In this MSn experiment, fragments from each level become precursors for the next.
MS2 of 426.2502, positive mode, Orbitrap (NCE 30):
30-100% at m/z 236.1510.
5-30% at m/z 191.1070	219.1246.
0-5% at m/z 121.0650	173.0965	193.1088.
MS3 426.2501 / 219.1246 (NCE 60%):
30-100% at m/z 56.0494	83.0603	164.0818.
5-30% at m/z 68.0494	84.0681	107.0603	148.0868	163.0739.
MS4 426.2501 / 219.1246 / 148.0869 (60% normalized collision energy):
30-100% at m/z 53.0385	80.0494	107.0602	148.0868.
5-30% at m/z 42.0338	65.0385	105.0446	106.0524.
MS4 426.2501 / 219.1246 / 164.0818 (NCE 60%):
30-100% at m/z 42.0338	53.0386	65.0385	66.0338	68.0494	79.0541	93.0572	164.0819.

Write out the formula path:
C23H32N5O3+, minus C12H17NO2 gives C11H15N4O+, minus C3H5NO gives C8H10N3+
C23H32N5O3+, minus C12H17NO2 gives C11H15N4O+, minus C3H5N gives C8H10N3O+
Question: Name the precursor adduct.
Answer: [M+H]+
Question: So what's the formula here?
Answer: C23H31N5O3
Question: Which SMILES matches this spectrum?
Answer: COc1ccccc1CC(C)CC(=O)N1CCN(c2nnc(C)c(C)c2C(N)=O)CC1
